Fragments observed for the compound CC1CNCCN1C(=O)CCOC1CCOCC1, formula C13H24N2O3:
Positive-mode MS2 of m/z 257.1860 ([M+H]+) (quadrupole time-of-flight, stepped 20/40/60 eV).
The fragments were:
67.0545 (5, C5H7+), 84.0808 (8, C5H10N+), 85.0647 (6, C5H9O+), 98.0600 (2, C5H8NO+), 98.0829 (2, C5H10N2+), 99.0932 (7, C5H11N2+), 101.1074 (54, C5H13N2+), 113.1079 (4, C6H13N2+), 116.0704 (9, C5H10NO2+), 127.0874 (14, C6H11N2O+), 155.1183 (77, C8H15N2O+), 156.1036 (6, C8H14NO2+), 173.1292 (85, C8H17N2O2+), 185.1289 (100, C9H17N2O2+), 257.1869 (49, C13H25N2O3+)
CCS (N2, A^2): 163.1
